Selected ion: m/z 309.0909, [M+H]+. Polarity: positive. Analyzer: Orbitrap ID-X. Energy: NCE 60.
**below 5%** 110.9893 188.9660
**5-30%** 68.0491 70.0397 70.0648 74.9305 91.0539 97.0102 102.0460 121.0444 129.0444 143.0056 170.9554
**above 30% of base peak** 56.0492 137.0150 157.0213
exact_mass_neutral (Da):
308.0840
Precursor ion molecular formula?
C14H15ClFN4O+
Base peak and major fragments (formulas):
157.0213 C8H7ClF+, 137.0150 C8H6Cl+, 56.0492 C3H6N+
Any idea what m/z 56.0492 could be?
C3H6N+
Going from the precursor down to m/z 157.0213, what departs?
C6H8N4O
Informative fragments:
91.0539 = benzyl/tropylium
Anyone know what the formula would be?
C14H14ClFN4O
Anyone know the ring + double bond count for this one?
9
Structural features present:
amide; benzene ring; aryl fluoride; aryl chloride
Structure, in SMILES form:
O=C(CCc1c(F)cccc1Cl)N1CC(n2ccnn2)C1
